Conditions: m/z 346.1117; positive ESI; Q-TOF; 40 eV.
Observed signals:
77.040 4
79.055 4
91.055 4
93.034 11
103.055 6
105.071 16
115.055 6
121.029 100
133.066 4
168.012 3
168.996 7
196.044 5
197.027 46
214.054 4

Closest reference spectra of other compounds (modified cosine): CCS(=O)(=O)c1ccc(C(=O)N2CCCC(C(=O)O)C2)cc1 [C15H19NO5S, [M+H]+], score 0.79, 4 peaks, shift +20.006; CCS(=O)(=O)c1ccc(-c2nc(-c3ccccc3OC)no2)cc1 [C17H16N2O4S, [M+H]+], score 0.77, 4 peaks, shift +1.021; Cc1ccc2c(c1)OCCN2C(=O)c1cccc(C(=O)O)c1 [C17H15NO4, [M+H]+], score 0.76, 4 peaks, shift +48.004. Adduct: [M+H]+. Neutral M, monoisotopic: 345.1035. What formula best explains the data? C18H19NO4S. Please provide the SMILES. C1OCC1(NC(=O)c1ccc(S(=O)(=O)CC)cc1)c1ccccc1.
